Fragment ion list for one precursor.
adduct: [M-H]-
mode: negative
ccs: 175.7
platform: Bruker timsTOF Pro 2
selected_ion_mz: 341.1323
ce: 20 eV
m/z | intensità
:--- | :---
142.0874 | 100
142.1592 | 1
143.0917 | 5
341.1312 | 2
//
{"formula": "C16H20F2N2O4", "smiles": "CC1CN(C(=O)NCCOc2ccc(F)cc2F)CCC1C(=O)O"}
